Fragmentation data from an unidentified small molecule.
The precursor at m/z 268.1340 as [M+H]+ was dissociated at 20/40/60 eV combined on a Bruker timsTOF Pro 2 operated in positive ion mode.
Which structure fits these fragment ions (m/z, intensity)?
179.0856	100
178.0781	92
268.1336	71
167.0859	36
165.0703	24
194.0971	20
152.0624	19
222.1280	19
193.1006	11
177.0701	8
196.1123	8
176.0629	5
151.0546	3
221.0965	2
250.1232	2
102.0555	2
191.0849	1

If [M+H]+ is correct, the neutral compound is 268.1340 - 1.0073 = 267.1267 Da.
Against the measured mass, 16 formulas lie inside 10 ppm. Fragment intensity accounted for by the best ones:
C8H19FN5O2P +2.6 ppm, 91%
C17H17NO2 +3.0 ppm, 96%
C7H15F2N7O2 +4.5 ppm, 95%
Scoring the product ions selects C17H17NO2 (mass error +3.0 ppm, RDBE 10).
Diagnostic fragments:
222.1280 C16H16N+, loss of CH2O2
194.0971 C14H12N+, loss of C3H6O2
179.0856 C14H11+, loss of C3H7NO2
178.0781 C14H10+, loss of C3H8NO2
167.0859 C13H11+, loss of C4H7NO2
165.0703 C13H9+, loss of C4H9NO2
152.0624 C12H8+, loss of C5H10NO2
The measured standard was 1-{9-azatricyclo[9.4.0.0,2,7]pentadeca-1(15),2,4,6,11,13-hexaen-9-yl}-2-hydroxypropan-1-one (C17H17NO2), SMILES C1c2ccccc2-c2ccccc2CN1C(=O)C(C)O.
